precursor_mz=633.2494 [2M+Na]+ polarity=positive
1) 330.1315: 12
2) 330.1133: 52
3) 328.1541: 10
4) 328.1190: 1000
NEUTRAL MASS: 305.1295
FORMULA: C16H20ClN3O
INSTRUMENT: Bruker timsTOF Pro 2
COLLISION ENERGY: 60 eV
CCS: 265.6
